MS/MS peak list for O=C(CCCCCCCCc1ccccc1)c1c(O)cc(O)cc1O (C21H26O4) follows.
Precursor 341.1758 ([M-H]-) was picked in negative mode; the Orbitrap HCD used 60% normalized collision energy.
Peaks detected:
high, >30%: m/z 81.034
mid, 5-30%: m/z 41.003, 57.034, 65.003, 125.024, 255.174, 257.154, 297.184
